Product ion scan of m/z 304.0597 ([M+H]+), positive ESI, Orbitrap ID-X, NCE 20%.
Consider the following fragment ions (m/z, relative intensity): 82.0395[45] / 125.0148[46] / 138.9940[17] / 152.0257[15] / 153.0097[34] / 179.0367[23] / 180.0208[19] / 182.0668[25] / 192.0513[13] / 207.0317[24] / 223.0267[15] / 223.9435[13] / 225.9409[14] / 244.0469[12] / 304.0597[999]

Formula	C13H10ClN5O2
Fragments	153.0097 C8H6ClO+, 125.0148 C7H6Cl+
Smiles	Cn1nnc2c(=O)n(CC(=O)c3ccc(Cl)cc3)cnc21
